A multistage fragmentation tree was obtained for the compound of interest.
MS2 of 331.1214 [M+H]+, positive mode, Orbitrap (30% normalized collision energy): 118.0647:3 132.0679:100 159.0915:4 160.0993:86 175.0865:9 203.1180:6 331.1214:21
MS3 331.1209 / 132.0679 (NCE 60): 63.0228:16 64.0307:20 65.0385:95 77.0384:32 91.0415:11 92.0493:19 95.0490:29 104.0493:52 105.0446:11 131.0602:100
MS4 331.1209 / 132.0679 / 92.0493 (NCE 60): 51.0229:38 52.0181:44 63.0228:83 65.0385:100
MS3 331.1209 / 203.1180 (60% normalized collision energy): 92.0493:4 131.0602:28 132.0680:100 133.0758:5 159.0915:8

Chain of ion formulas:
C18H20ClN2O2+, minus C10H12ClO2 gives C8H8N2+, minus C2H2N gives C6H6N+
C18H20ClN2O2+, minus C6H5ClO gives C12H15N2O+
{"formula": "C18H19ClN2O2", "smiles": "CCOCCn1c(COc2ccc(Cl)cc2)nc2ccccc21"}
